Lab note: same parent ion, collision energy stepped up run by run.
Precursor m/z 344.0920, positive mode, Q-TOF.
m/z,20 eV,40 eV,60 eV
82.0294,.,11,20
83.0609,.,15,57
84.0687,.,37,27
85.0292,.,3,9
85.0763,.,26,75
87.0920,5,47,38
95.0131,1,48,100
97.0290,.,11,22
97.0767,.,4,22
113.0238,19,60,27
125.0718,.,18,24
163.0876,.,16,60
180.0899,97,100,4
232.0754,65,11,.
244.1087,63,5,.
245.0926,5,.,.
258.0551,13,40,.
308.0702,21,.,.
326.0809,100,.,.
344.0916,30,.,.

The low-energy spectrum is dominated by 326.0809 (C13H16N3O5S+), the high-energy spectrum by 95.0131 (C5H3O2+).
Q: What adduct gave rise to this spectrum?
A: [M+H]+
Q: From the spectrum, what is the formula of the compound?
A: C13H17N3O6S
Q: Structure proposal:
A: O=C(O)C1(C(=O)N2CCN(S(=O)(=O)Cc3ccon3)CC2)CC1
